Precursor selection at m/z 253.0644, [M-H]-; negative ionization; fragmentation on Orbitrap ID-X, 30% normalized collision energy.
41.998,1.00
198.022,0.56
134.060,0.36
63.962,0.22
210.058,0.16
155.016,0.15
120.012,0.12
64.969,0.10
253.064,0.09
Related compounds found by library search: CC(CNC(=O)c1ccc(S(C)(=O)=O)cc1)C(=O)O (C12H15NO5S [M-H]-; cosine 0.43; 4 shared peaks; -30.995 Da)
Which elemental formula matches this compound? C11H14N2O3S
Diagnostic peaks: 41.998 = cyanate
2D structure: Cc1ccc(S(=O)(=O)NC2CC2)cc1C(N)=O
